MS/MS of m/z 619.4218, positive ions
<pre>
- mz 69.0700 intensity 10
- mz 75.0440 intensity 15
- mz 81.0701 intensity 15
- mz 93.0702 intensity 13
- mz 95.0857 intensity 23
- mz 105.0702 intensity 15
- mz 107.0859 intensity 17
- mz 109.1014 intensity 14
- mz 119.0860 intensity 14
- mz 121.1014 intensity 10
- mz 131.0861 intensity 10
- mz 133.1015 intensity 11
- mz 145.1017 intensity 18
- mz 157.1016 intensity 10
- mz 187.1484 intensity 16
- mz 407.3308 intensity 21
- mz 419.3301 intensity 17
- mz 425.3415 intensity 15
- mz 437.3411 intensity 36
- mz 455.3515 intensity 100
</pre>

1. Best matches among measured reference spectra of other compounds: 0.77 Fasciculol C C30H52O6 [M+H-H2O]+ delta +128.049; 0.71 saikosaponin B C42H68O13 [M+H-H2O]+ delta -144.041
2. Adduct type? [M+H]+
3. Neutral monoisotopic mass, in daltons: 618.4132
4. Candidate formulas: C34H58ClF3N2O2 (+1.0 ppm), C36H58O8 (+2.2 ppm), C34H61ClF2N2OS (-2.6 ppm), C35H51FN8O (-4.0 ppm); 102 CHNOPSFCl formulas within 5 ppm
5. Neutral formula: C36H58O8
6. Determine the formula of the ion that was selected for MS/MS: C36H59O8+
7. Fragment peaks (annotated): 455.3515 C30H47O3+, 437.3411 C30H45O2+, 419.3301 C30H43O+, 407.3308 C29H43O+, 187.1484 C14H19+, 145.1017 C11H13+, 107.0859 C8H11+, 95.0857 C7H11+
8. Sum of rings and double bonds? 8
9. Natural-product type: Terpenoids > Triterpenoids
10. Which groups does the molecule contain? alcohol, glycoside
11. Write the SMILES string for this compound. CC1OC(OC2CCC3(C)C(CCC4(C)C3C=CC35OCC6(CCC(C)(C)CC63)C(O)CC45C)C2(C)CO)C(O)C(O)C1O
12. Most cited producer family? Apiaceae
13. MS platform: Orbitrap ID-X
14. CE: merged NCE 15/20/60
